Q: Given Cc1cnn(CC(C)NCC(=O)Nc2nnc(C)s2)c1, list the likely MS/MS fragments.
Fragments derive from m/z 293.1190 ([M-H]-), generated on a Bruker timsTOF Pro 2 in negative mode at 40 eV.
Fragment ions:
220.121 100
138.067 42
124.051 5
114.012 4 C3H4N3S-
98.036 9
81.046 22 C4H5N2-
